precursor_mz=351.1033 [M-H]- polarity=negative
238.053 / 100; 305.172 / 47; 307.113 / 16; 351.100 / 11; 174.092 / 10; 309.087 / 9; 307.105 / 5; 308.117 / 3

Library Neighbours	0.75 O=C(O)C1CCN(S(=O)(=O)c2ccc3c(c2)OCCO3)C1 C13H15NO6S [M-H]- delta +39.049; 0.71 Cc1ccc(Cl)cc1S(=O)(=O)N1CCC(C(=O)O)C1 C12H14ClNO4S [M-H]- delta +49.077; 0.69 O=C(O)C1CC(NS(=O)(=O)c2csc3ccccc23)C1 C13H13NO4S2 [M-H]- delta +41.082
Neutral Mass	352.1093
Formula	C16H20N2O5S
Precursor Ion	C16H19N2O5S-
Fragments	307.113 C15H19N2O3S-, 238.053 C11H12NO3S-, 174.092 C11H12NO-
Smiles	C1CCc2cc(S(=O)(=O)NC3CC(C(=O)O)C3)ccc2N1C(C)=O
Name	(1r,3r)-3-(1-acetyl-1,2,3,4-tetrahydroquinoline-6-sulfonamido)cyclobutane-1-carboxylic acid
Instrument	Bruker timsTOF Pro 2
Collision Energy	20 eV
Ccs	199.9
